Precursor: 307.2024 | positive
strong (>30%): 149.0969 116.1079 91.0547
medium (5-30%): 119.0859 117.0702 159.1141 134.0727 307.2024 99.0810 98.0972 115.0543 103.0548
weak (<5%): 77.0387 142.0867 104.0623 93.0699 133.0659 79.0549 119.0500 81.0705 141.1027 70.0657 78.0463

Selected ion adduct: [M+H]+. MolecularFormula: C17H26N2O3. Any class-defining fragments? 91.0547 = benzyl/tropylium; 77.0387 = phenyl. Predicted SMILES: COc1ccc(C)cc1C(C)NC(=O)N1CCCC1(C)CO. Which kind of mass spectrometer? Bruker timsTOF Pro 2. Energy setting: 20/40/60 eV combined. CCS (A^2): 177.3.
